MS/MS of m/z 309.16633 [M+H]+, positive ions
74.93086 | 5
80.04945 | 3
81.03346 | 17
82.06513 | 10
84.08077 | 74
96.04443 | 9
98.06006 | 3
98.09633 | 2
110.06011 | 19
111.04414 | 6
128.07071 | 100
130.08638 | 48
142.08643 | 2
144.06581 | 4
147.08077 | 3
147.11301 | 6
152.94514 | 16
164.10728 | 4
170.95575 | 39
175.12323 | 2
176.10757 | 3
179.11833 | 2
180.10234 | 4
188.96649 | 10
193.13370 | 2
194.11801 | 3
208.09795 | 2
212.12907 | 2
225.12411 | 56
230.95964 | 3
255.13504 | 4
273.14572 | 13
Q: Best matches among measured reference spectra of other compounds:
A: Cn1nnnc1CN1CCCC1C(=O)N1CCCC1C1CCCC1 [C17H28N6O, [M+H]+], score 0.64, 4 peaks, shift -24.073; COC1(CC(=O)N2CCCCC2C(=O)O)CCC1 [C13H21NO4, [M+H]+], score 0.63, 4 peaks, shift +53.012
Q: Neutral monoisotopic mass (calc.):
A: 308.1584
Q: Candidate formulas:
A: C13H28N2O2S2 (-0.5 ppm), C13H20N6O3 (-2.1 ppm), C12H24N2O7 (+2.3 ppm), C15H23F3O3 (-2.8 ppm), C13H23ClF2N4 (+3.6 ppm); 12 CHNOPSFCl formulas within 5 ppm
Q: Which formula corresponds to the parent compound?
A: C12H24N2O7
Q: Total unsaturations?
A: 2
Q: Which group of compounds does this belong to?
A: Organic acids and derivatives > Carboxylic acids and derivatives > Amino acids, peptides, and analogues
Q: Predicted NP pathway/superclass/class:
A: Carbohydrates / Aminosugars and aminoglycosides
Q: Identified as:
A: fructosyl-lysine
Q: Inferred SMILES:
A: NC(CCCCNCC(=O)C(O)C(O)C(O)CO)C(=O)O
Q: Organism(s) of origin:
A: Escherichia coli
Q: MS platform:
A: Orbitrap ID-X
Q: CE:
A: NCE 30%
